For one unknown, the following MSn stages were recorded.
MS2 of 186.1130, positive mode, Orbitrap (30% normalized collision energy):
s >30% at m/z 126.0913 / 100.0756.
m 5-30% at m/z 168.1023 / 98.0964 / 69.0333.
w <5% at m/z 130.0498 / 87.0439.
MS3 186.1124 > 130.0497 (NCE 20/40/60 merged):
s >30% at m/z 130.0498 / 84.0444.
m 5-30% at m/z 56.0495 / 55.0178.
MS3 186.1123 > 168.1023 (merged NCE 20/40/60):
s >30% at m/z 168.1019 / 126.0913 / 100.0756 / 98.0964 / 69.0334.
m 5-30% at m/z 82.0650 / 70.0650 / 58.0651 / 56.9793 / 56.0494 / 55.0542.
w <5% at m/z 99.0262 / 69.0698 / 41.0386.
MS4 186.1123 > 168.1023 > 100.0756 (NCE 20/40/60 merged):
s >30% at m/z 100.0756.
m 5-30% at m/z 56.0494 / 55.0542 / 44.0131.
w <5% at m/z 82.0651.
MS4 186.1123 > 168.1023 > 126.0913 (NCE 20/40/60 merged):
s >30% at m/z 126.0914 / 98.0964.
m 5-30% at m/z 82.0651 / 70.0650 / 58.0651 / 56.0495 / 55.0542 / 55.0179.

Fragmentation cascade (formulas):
C9H16NO3+ -(C4H8)-> C5H8NO3+
C9H16NO3+ -(H2O)-> C9H14NO2+ -(C4H4O)-> C5H10NO+
C9H16NO3+ -(H2O)-> C9H14NO2+ -(C2H2O)-> C7H12NO+
1. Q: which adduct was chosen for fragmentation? [M+H]+
2. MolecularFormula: C9H15NO3
3. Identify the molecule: 3-(2-oxopiperidin-1-yl)butanoic acid
4. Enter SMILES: N1(C(C)CC(=O)O)CCCCC1=O
